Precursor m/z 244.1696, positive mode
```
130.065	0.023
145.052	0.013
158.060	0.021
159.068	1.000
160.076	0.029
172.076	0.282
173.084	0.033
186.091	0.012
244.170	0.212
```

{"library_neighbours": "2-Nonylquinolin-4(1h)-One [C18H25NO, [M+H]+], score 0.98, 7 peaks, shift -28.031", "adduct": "[M+H]+", "formula": "C16H21NO", "groups": "benzene ring; pyridine", "smiles": "CCCCCCCc1cc(=O)c2ccccc2[nH]1", "name": "2-heptylquinolin-4(1H)-one", "reported_from": "Ruta graveolens, Pseudomonas aeruginosa", "instrument": "Orbitrap ID-X", "collision_energy": "60% (normalized)"}
